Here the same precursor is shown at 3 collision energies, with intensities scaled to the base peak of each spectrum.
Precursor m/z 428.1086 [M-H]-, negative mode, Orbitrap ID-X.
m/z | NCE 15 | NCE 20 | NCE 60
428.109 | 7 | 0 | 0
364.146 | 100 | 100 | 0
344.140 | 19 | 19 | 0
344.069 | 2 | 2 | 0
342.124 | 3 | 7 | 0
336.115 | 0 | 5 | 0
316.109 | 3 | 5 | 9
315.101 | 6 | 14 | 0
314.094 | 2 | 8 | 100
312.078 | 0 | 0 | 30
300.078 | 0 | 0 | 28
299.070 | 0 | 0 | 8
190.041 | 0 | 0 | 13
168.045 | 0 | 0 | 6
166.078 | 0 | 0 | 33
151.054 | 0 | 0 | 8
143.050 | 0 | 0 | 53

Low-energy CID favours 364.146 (C21H19FN3O2-), whereas high-energy CID favours 314.094 (C19H12N3O2-).
1. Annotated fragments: 364.146 C21H19FN3O2-; 344.140 C21H18N3O2-; 314.094 C19H12N3O2-; 166.078 C8H9FN3-
2. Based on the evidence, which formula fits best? C21H20FN3O4S
3. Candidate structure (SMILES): CCOc1ccc2ccccc2c1C(=O)Nc1cc2c(cc1F)N(C)S(=O)(=O)N2C
